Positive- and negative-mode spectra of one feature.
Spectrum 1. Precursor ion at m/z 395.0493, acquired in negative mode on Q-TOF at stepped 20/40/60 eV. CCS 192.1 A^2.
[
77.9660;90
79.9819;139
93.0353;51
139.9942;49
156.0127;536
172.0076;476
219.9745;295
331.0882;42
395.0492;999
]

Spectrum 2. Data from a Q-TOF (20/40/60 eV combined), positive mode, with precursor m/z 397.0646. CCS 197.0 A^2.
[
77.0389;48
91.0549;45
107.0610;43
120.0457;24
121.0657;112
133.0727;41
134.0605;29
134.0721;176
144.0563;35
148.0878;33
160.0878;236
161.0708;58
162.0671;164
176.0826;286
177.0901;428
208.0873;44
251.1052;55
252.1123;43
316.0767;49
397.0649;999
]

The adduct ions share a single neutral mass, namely 396.0566 from 395.0493 as [M-H]-; 396.0573 from 397.0646 as [M+H]+.
FORMULA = C15H16N4O5S2
FRAGMENTS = from the [M+H]+ precursor, 176.0826 C9H10N3O+, 162.0671 C8H8N3O+, 161.0708 C9H9N2O+, 160.0878 C9H10N3+, 134.0721 C7H8N3+
SMILES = Cc1ccc(-c2n[nH]c(NS(=O)(=O)c3ccc(S(N)(=O)=O)cc3)c2C)o1
